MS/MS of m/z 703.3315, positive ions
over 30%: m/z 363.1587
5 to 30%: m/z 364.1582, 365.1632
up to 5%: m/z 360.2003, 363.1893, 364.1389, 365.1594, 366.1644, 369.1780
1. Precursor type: [2M+Na]+
2. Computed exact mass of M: 340.1699
3. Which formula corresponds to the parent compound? C19H21FN4O
4. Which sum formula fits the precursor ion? C38H42F2N8NaO2+
5. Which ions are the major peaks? 363.1587 C19H21FN4NaO+
6. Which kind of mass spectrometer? Bruker timsTOF Pro 2
7. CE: 40 eV
8. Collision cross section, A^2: 261.8
